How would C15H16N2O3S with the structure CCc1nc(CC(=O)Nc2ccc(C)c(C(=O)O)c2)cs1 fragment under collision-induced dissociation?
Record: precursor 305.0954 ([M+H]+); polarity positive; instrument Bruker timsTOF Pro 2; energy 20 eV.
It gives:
big peaks [> 30 %]: 126.0376 [C6H8NS+]	134.0607 [C8H8NO+]	154.0324 [C7H8NOS+]	287.0849 [C15H15N2O2S+]	305.0957 [C15H17N2O3S+]. mid-size peaks [5–30 %]: 128.0334. small peaks [≤ 5 %]: 106.0660 [C7H8N+]	152.0708 [C8H10NO2+].
